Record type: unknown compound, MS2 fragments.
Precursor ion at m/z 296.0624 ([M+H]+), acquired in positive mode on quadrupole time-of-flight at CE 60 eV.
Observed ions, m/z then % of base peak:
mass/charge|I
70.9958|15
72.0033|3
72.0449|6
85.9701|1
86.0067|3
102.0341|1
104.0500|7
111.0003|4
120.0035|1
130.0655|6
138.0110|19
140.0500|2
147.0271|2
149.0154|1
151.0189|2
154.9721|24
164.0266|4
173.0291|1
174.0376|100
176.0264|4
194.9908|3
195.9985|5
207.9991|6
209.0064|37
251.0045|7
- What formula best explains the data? C13H14ClN3OS
- SMILES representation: CN(C)C(=O)NCc1cnc(-c2ccc(Cl)cc2)s1
